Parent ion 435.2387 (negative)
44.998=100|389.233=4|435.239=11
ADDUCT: [M+HCOO]-
FORMULA: C23H34O5
PRECURSOR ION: C24H35O7-
FRAGMENTS: 389.233 C23H33O5-, 44.998 CHO2-
NP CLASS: Terpenoids / Steroids
SMILES: CC12CCC(O)CC1(O)CCC1C2CCC2(C)C(C3=CC(=O)OC3)CCC12O
NAME: Periplogenin
INSTRUMENT: Orbitrap ID-X, MSn scans merged into one pseudo-MS2
COLLISION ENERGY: NCE 20/30/40/60 merged
